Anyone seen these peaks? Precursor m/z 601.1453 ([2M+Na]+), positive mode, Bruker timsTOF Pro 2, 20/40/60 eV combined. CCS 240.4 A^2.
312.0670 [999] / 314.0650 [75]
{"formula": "C15H15NO3S", "fragments": "312.0670 C15H15NNaO3S+"}
